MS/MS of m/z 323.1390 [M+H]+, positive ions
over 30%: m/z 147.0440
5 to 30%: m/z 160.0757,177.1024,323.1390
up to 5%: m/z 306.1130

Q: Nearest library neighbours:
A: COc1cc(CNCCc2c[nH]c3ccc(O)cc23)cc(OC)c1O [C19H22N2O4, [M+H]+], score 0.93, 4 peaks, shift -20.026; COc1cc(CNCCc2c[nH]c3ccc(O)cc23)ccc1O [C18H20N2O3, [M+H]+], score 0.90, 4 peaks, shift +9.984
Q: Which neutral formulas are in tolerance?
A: C19H18N2O3 (-0.1 ppm), C10H20FN6O3P (-0.4 ppm), C15H22F3O2P (+2.4 ppm), C13H19N6O2P (+3.1 ppm), C14H18F4N2O2 (+4.0 ppm); 23 CHNOPSFCl formulas within 5 ppm
Q: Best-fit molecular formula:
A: C19H18N2O3
Q: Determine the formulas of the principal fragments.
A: 177.1024 C10H13N2O+, 160.0757 C10H10NO+, 147.0440 C9H7O2+
Q: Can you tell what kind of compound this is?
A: Organoheterocyclic compounds / Indoles and derivatives
Q: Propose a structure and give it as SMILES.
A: O=C(C=Cc1ccc(O)cc1)NCCc1c[nH]c2ccc(O)cc12
Q: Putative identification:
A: N-(p-Coumaroyl) Serotonin
Q: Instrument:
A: Orbitrap ID-X
Q: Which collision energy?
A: NCE 15%
